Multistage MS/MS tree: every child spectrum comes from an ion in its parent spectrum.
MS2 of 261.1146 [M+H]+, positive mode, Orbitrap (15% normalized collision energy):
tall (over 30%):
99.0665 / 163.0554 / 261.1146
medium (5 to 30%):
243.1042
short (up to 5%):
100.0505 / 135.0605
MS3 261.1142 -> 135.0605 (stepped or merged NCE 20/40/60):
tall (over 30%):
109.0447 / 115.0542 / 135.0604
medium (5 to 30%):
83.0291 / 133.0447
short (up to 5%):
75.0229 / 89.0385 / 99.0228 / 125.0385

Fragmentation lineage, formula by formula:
C13H14FN4O+ -(C4H6N4O)-> C9H8F+
Q: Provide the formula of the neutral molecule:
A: C13H13FN4O
Q: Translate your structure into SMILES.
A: O=C(NCc1ncn[nH]1)C1CC1c1ccc(F)cc1
